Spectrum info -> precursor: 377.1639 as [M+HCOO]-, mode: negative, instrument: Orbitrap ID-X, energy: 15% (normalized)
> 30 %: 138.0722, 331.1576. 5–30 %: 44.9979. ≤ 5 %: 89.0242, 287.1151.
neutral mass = 332.1649
fragments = 331.1576 C17H20FN4O2-, 138.0722 C8H9FN-
neutral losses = CH2O2 (formic acid from the adduct) to 331.1576
formula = C17H21FN4O2
smiles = CCc1ccc(NC(=O)Nc2cnn(CC3CCCO3)c2)cc1F
